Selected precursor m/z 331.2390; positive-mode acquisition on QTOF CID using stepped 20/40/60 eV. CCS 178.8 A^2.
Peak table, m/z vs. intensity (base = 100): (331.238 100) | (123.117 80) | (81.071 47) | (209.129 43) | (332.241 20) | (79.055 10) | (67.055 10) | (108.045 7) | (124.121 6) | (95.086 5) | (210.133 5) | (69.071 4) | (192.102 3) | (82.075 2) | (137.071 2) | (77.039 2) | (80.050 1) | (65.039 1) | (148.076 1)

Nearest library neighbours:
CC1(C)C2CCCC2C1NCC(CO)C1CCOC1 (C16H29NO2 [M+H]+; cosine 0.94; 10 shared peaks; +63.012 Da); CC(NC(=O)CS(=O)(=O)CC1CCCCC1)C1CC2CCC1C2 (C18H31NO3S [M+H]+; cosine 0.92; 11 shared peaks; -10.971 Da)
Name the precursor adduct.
[M+H]+
Which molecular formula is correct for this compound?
C20H30N2O2
Major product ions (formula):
209.129 C11H17N2O2+, 123.117 C9H15+, 108.045 C6H6NO+, 95.086 C7H11+, 81.071 C6H9+, 79.055 C6H7+, 69.071 C5H9+, 67.055 C5H7+
Which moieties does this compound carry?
secondary amine; pyridine
Suggested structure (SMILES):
CC1(C)C2CCCC2C1NCc1ccncc1OCC1CCOC1
